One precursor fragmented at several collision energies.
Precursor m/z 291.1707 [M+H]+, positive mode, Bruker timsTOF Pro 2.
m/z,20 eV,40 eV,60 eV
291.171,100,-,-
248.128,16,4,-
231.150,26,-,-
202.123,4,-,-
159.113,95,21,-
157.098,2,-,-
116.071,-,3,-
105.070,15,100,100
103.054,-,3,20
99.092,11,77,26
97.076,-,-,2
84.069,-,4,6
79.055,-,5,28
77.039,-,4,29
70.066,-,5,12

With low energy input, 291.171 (C16H23N2O3+) is the prominent product ion; with high energy input, 105.070 (C8H9+) is.
Question: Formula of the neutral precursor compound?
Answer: C16H22N2O3
Question: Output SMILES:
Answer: C1CN(C(=O)Cc2ccccc2C)CCN1CCC(=O)O
